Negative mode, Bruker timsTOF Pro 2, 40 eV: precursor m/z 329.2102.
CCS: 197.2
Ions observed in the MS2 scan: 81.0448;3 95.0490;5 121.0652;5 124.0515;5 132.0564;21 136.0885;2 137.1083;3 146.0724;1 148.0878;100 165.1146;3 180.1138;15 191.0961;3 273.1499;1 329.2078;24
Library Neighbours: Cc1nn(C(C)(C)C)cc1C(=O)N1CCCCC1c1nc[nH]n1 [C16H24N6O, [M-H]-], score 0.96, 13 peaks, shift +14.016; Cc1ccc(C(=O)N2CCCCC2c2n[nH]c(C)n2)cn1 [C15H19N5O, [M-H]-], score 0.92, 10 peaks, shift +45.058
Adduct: [M-H]-
Neutral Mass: 330.2168
Formula: C17H26N6O
Precursor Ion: C17H25N6O-
Fragments: 180.1138 C9H14N3O-, 148.0878 C8H10N3-, 132.0564 C7H6N3-
Smiles: Cc1nc(C2CCCCN2C(=O)c2cn(C(C)(C)C)nc2C)n[nH]1
